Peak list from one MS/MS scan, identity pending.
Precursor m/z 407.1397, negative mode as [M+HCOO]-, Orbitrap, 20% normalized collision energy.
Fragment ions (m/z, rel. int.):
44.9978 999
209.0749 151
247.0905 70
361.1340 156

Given [M+HCOO]-, one obtains M = 407.1397 - 44.9982 = 362.1415 Da.
Formula: C17H22N4O3S, +0.7 ppm, RDBE 9 (one of 48 candidates at 5 ppm).
Fragment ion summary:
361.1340 C17H21N4O3S-, loss of formic acid from the adduct (CH2O2)
247.0905 C13H15N2OS-, loss of C5H8N2O4
209.0749 C10H13N2OS-, loss of C8H10N2O4
Structural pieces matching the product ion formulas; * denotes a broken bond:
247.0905 *CCC(*)NC(=O)NCc1cccc(CSC)c1
209.0749 *NC(=O)NCc1cccc(CSC)c1
Our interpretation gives rac-3-[(2R,3S)-2-(3-methyl-1,2,4-oxadiazol-5-yl)oxolan-3-yl]-1-({3-[(methylsulfanyl)methyl]phenyl}methyl)urea (C17H22N4O3S): CSCc1cccc(CNC(=O)NC2CCOC2c2nc(C)no2)c1
